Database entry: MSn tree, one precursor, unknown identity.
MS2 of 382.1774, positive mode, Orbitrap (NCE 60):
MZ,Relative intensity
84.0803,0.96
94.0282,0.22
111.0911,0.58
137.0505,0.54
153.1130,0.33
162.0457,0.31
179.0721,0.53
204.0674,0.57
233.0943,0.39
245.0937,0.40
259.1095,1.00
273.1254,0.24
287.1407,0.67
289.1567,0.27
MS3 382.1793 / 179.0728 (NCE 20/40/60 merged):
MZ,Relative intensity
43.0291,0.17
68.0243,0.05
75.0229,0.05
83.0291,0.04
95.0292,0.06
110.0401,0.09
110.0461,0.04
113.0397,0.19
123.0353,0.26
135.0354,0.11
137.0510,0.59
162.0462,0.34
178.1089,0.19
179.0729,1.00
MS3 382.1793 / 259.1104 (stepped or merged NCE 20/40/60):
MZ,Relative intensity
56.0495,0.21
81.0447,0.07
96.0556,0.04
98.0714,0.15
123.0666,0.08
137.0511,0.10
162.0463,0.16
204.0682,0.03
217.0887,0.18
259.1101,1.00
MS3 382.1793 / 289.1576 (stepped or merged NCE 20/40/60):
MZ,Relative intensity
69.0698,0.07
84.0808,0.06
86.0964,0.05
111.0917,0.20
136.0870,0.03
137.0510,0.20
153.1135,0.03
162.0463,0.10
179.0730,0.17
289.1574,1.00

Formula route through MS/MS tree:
C19H21FN7O+, minus C7H9NO gives C12H12FN6+
C19H21FN7O+, minus C5H3NO gives C14H18FN6+
Q: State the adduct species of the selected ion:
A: [M+H]+
Q: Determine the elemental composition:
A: C19H20FN7O
Q: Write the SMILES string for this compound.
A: Fc1ccc(Nc2nc(NN=Cc3ccco3)nc(N3CCCCC3)n2)cc1
